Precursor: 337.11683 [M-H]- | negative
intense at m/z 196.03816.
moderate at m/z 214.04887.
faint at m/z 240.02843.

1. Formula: C17H17F3N2O2
2. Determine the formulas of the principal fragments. 196.03816 C10H5F3N-
3. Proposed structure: O=C(NCC1CCCOC1)c1cnc2ccccc2c1C(F)(F)F
4. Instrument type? Orbitrap ID-X
5. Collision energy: NCE 30%
